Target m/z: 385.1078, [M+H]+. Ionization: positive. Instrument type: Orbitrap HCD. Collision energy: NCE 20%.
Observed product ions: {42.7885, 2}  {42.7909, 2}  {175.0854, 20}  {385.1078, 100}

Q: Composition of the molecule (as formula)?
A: C17H16N6O3S
Q: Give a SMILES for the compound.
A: Cn1cnnc1-c1cncc(NS(=O)(=O)c2ccc3c(c2)CCC(=O)N3)c1
